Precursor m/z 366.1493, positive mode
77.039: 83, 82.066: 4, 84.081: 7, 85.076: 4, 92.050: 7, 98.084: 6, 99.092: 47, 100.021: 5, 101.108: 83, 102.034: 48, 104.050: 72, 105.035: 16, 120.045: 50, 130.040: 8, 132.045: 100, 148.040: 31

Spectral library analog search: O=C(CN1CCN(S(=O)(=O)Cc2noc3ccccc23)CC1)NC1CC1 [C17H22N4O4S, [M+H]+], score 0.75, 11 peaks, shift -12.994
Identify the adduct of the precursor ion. [M+H]+
Neutral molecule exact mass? 365.1409
Possible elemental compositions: C16H21FN5O2P (+0.9 ppm), C17H23N3O4S (+3.0 ppm), C10H23F3N5O4P (-5.3 ppm), C11H24N7O3PS (+5.8 ppm); 80 CHNOPSFCl formulas within 10 ppm
MolecularFormula: C17H23N3O4S
Ion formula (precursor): C17H24N3O4S+
Q: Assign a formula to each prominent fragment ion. 132.045 C8H6NO+; 101.108 C5H13N2+; 77.039 C6H5+
Hallmark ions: 77.039 = phenyl
Propose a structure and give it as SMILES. CC(C)C(=O)N1CCCN(S(=O)(=O)Cc2noc3ccccc23)CC1
Instrument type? Bruker timsTOF Pro 2
Collision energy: 60 eV
Collision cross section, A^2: 180.6
